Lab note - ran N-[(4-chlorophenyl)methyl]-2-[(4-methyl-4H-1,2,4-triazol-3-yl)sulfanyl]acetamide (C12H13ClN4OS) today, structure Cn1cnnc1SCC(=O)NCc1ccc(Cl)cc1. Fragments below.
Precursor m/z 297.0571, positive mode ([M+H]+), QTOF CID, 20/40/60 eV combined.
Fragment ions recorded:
tall: 125.0157 [C7H6Cl+] / 156.0232 [C5H6N3OS+]. medium: 89.0386 [C7H5+] / 128.0281 [C4H6N3S+] / 297.0574 [C12H14ClN4OS+].
CCS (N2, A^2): 170.4
